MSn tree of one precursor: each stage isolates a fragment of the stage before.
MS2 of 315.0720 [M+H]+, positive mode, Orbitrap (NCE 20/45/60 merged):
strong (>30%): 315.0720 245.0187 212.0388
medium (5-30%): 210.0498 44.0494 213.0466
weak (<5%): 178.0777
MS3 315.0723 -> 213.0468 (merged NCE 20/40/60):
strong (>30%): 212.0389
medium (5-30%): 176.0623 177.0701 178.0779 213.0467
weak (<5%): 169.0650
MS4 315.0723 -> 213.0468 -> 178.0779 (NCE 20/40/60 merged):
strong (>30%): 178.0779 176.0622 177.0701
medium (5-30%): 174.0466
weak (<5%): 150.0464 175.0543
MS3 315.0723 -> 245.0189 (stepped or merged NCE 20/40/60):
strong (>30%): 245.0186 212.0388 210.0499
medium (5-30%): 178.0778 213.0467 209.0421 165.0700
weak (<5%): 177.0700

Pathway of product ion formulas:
C17H16ClN2S+ -(C3H6N2S)-> C14H10Cl+ -(Cl)-> C14H10+
C17H16ClN2S+ -(C3H6N2)-> C14H10ClS+
What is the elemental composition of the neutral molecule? C17H15ClN2S. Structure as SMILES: Clc1ccc2c(c1)C(C1=NCCN1)c1ccccc1CS2.
